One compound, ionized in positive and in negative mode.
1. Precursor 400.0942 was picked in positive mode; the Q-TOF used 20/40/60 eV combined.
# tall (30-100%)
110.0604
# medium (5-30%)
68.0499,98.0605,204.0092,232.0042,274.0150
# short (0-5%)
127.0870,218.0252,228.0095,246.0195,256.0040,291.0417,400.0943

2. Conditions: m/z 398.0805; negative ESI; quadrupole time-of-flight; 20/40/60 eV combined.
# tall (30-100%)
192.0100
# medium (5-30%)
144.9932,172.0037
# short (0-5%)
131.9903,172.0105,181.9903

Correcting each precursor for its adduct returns 399.0869 from 400.0942 as [M+H]+; 399.0878 from 398.0805 as [M-H]-.
formula	C17H16F3N3O3S
fragments	from the [M-H]- precursor, 192.0100 C7H5F3NS-, 172.0037 C7H4F2NS-
smiles	Cc1noc(C)c1CNC(=O)CC1Sc2ccc(C(F)(F)F)cc2NC1=O
